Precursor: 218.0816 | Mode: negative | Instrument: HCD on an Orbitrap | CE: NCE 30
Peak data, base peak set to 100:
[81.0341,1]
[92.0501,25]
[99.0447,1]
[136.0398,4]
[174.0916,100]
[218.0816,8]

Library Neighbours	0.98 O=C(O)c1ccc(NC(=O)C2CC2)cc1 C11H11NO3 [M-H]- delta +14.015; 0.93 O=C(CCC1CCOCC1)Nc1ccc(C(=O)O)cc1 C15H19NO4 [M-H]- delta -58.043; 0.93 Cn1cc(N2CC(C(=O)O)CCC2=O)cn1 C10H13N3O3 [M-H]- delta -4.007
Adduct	[M-H]-
Formula	C12H13NO3
Smiles	CC1CC1C(=O)Nc1ccc(C(=O)O)cc1
